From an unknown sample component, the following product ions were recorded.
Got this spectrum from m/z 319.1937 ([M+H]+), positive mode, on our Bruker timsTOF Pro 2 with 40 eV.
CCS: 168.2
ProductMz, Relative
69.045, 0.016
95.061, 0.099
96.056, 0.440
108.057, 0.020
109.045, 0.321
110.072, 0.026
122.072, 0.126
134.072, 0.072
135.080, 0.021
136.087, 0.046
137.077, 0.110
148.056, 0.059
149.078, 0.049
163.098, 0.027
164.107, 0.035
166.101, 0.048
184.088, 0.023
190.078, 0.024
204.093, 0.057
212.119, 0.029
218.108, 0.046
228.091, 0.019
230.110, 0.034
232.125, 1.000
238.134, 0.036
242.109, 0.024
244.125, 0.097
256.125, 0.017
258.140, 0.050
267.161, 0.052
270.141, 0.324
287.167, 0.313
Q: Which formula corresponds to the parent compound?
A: C17H23FN4O
Q: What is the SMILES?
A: COCc1nc2n(n1)CC(NCC(C)c1ccc(F)cc1)CC2
